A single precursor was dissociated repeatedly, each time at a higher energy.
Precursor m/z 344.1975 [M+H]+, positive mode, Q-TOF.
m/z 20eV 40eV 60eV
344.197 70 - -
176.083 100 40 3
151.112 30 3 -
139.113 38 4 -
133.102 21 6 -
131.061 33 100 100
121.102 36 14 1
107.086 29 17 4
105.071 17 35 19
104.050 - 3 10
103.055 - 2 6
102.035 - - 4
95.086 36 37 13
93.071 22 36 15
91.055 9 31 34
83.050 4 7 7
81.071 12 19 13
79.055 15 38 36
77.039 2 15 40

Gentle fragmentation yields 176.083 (C9H10N3O+) as the main ion, while stronger fragmentation makes 131.061 (C8H7N2+) the main ion.
Question: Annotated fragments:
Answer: 176.083 C9H10N3O+; 151.112 C10H15O+; 139.113 C9H15O+; 133.102 C10H13+; 131.061 C8H7N2+; 121.102 C9H13+; 107.086 C8H11+; 105.071 C8H9+
Question: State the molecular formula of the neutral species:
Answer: C19H25N3O3
Question: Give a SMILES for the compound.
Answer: N#Cc1ccc(NCC(=O)NC(C2CC2)C2(CO)CCOCC2)cc1
Question: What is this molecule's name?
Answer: 2-[(4-cyanophenyl)amino]-N-{cyclopropyl[4-(hydroxymethyl)oxan-4-yl]methyl}acetamide
